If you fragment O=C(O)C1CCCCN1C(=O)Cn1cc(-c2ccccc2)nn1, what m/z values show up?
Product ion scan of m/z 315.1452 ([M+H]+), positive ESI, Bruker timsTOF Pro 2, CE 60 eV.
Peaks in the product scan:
(84.081,100) = C5H10N+
(91.054,38)
(112.076,29) = C6H10NO+
(114.092,14) = C6H12NO+
(82.065,12) = C5H8N+
(84.044,10) = C4H6NO+
(104.050,9) = C7H6N+
(117.058,7)
(103.054,7)
(146.072,4) = C8H8N3+
(83.074,3) = C5H9N+
(116.050,3)
